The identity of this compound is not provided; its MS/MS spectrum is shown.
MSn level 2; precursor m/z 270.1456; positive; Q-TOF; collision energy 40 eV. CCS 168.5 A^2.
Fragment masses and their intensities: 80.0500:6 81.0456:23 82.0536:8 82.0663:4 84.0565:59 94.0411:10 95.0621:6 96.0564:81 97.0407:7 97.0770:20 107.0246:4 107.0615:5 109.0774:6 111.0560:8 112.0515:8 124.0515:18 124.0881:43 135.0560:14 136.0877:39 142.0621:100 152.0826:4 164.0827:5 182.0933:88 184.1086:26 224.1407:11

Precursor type [M+H]+; M(neutral) = 270.1456 - 1.0073 = 269.1383 Da.
Tolerance 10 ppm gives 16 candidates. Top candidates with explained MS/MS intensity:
C13H15N7 -2.1 ppm, 49%
C12H19N3O4 +2.9 ppm, 97%
C10H16FN7O -6.4 ppm, 66%
C13H20FN3S +7.9 ppm, 49%
C12H20ClN5 -8.9 ppm, 52%
Second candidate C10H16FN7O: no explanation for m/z 142.0621. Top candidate C12H19N3O4: C5H8N3O2+.
Final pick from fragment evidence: C12H19N3O4, at +2.9 ppm, RDBE 5.
Proposed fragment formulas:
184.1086 C8H14N3O2+, loss of C4H6O2
182.0933 C8H12N3O2+, loss of C4H8O2
142.0621 C5H8N3O2+, loss of C7H12O2
136.0877 C7H10N3+, loss of C5H10O4
124.0881 C6H10N3+, loss of C6H10O4
124.0515 C5H6N3O+, loss of C7H14O3
97.0770 C5H9N2+, loss of C7H11NO4
96.0564 C4H6N3+, loss of C8H14O4
84.0565 C3H6N3+, loss of C9H14O4
Structural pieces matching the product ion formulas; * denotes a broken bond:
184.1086 *n1cc(NC(=O)COC(C)C)cn1
182.0933 *n1cc(NC(=O)COC(C)C)cn1
142.0621 *OCC(=O)Nc1cnn(*)c1
124.0881 *Nc1cnn(C(*)(C)C)c1
Identified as CC(C)OCC(=O)Nc1cnn(C(C)(C)C(=O)O)c1 (molecular formula C12H19N3O4).
